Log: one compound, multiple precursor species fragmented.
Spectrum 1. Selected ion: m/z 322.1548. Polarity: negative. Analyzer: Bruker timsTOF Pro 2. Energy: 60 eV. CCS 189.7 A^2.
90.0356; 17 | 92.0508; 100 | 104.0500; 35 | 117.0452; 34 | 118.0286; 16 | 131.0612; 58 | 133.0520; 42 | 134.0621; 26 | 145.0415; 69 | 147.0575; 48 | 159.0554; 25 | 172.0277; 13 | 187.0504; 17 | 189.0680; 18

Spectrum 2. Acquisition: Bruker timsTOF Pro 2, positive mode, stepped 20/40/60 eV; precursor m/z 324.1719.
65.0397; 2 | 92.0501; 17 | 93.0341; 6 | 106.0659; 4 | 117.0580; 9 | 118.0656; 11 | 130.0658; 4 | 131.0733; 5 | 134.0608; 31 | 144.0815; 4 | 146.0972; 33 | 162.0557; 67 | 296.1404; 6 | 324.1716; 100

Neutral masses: 323.1621 from 322.1548 as [M-H]-, 323.1646 from 324.1719 as [M+H]+.
{"formula": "C19H21N3O2", "fragments": "from the [M+H]+ precursor, 162.0557 C9H8NO2+, 146.0972 C10H12N+, 134.0608 C8H8NO+, 118.0656 C8H8N+, 92.0501 C6H6N+", "smiles": "CC(=O)Nc1cccc(C(=O)NCC2(c3ccccn3)CCC2)c1"}
